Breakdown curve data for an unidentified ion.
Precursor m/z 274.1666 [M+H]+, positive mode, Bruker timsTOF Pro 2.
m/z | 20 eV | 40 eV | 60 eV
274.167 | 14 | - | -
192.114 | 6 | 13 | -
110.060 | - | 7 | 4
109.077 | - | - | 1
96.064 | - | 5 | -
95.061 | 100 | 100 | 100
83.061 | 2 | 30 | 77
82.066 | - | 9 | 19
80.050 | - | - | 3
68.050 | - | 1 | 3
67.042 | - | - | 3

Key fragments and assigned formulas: 192.114 C10H14N3O+; 95.061 C5H7N2+; 83.061 C4H7N2+; 82.066 C5H8N+
Molecular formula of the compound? C14H19N5O
Structure, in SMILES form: Cn1cncc1CN1CCC(c2nc(C3CC3)no2)C1
